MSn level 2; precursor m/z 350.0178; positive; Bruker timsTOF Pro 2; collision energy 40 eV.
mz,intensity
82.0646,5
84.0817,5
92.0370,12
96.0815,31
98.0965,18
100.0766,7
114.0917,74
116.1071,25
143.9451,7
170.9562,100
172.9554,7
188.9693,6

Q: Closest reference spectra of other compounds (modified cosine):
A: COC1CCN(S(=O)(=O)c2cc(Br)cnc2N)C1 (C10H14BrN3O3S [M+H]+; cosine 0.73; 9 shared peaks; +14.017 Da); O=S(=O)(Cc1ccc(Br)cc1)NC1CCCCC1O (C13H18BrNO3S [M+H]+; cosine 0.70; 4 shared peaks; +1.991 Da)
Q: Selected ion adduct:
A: [M+H]+
Q: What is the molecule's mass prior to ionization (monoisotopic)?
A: 349.0096
Q: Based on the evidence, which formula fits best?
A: C11H16BrN3O3S
Q: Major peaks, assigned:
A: 170.9562 C5H4BrN2+, 116.1071 C6H14NO+, 114.0917 C6H12NO+, 98.0965 C6H12N+, 96.0815 C6H10N+
Q: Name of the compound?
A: [(3S,4S)-1-[(2-amino-5-bromopyridin-3-yl)sulfonyl]-4-methylpyrrolidin-3-yl]methanol
Q: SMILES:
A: CC1CN(S(=O)(=O)c2cc(Br)cnc2N)CC1CO
